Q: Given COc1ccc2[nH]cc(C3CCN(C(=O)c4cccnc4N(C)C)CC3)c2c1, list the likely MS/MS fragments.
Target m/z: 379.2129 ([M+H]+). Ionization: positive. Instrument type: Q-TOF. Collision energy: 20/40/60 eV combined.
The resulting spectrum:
strong (>30%): 149.072 379.214
medium (5-30%): 121.077 78.035
weak (<5%): 94.066 92.050 80.050
CCS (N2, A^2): 199.2
